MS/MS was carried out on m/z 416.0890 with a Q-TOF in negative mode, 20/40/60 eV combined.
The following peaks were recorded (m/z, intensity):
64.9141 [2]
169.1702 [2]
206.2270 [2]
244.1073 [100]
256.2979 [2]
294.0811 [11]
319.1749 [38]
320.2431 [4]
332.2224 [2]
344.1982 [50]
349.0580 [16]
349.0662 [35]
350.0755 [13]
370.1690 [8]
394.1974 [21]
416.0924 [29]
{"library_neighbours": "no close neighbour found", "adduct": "[M-H]-", "neutral_mass": "417.0970", "candidate_formulas": "C13H23ClF2N5O2PS (-0.9 ppm), C17H18F3N3O4S (-1.8 ppm), C22H16ClN5O2 (-7.1 ppm), C15H22ClF2NO8 (-9.4 ppm); 218 CHNOPSFCl formulas within 10 ppm", "formula": "C17H18F3N3O4S", "rdbe": "9", "smiles": "Cc1cc(=O)c(C(=O)NCCCS(C)(=O)=O)nn1-c1cccc(C(F)(F)F)c1", "name": "N-(3-methanesulfonylpropyl)-6-methyl-4-oxo-1-[3-(trifluoromethyl)phenyl]-1,4-dihydropyridazine-3-carboxamide"}
